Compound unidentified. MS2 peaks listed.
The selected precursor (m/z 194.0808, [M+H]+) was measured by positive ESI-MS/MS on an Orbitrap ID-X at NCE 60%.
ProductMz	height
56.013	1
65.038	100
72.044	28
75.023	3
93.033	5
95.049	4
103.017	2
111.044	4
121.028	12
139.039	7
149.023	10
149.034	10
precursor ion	C10H12NO3+
neutral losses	C2H7N (dimethylamine or ethylamine) to 149.023
formula	C10H11NO3
groups	carboxylic acid, amide, benzene ring
smiles	CN(C)C(=O)c1ccc(C(=O)O)cc1
name	4-(dimethylcarbamoyl)benzoic Acid
